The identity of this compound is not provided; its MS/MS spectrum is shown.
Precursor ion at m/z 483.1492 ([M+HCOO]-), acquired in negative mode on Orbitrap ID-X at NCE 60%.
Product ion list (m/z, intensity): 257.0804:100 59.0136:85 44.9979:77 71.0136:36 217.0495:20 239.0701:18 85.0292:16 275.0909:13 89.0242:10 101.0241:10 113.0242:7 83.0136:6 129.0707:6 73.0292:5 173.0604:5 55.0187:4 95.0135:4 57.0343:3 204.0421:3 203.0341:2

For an [M+HCOO]- ion, the uncharged species has mass 483.1492 - 44.9982 = 438.1510 Da.
For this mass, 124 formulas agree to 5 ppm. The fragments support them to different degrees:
C18H26N6O3S2 +0.5 ppm, 100%
C22H27FO6S -0.5 ppm, 100%
C18H18N10O4 -0.6 ppm, 100%
C20H21F3N4O4 -1.1 ppm, 100%
C21H26O10 -3.7 ppm, 100%
Coverage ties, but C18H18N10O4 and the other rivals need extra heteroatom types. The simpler C21H26O10 is right (-3.7 ppm; RDBE 9).
Candidate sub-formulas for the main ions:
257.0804 C15H13O4-, loss of C7H14O8
239.0701 C15H11O3-, loss of C7H16O9
217.0495 C12H9O4-, loss of C10H18O8
85.0292 C4H5O2-, loss of C18H22O10
71.0136 C3H3O2-, loss of C19H24O10
59.0136 C2H3O2-, loss of C20H24O10; acetate or sugar cross-ring ion
44.9979 CHO2-, loss of C21H26O10
Observed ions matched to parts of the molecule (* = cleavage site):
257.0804 *C(C)(C)C1Cc2c(cc3oc(C)cc(=O)c3c2O)O1
239.0701 *c1c2c(cc3oc(C)cc(=O)c13)OC(C(*)(C)C)C2
217.0495 *C1Cc2c(cc3oc(C)cc(=O)c3c2O)O1
71.0136 *C(O)C(*)CO
Compound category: 1-benzopyrans
Which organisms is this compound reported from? Cnidium monnieri
The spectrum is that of Monnieriside g, C21H26O10, SMILES Cc1cc(=O)c2c(O)c3c(cc2o1)OC(C(C)(C)OC1OC(CO)C(O)C(O)C1O)C3.
